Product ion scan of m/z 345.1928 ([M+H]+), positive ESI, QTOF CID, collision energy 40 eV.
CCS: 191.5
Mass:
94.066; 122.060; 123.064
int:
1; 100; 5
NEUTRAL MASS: 344.1848
FORMULA: C18H24N4O3
GROUPS: amide, alcohol
SMILES: Cc1c(C(=O)NCC2CC(c3nc(C4CC4)no3)CC2O)ccn1C
